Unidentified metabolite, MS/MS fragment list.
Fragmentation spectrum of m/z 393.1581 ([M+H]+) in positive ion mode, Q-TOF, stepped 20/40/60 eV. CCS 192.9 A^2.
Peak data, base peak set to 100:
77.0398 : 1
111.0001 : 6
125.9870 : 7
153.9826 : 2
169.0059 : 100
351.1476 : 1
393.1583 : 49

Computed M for [M+H]+: 393.1581 - 1.0073 = 392.1508
135 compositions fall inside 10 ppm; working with C20H25ClN2O4 (+1.4 ppm; RDBE 9).
Assigned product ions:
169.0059 C8H6ClO2+, loss of C12H20N2O2
125.9870 C6H3ClO+, loss of C14H23N2O3
111.0001 C6H4Cl+, loss of C14H22N2O4
Identified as COc1cc(Cl)ccc1C(=O)N1CCC2(CC1)CN(C(C)=O)C1COCC12 (molecular formula C20H25ClN2O4).
